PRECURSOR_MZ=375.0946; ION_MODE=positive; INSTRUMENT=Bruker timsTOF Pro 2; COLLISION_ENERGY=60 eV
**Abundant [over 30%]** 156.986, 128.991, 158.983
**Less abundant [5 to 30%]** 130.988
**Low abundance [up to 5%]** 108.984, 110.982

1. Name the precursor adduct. [M+H]+
2. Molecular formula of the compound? C16H20ClFN2O3S
3. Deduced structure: O=C(c1ccc(F)cc1Cl)N1CCC(N2CCS(=O)(=O)CC2)CC1
